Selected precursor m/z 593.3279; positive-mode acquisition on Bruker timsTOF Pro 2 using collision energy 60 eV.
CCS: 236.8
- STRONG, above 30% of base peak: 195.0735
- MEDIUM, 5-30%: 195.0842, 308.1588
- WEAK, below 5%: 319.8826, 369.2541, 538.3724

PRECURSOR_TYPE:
[2M+Na]+
Molecular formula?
C13H23N3O4
Major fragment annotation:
308.1588 C13H23N3NaO4+
Proposed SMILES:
CC(C)CC(NC(=O)C1CCCN(C(N)=O)C1)C(=O)O
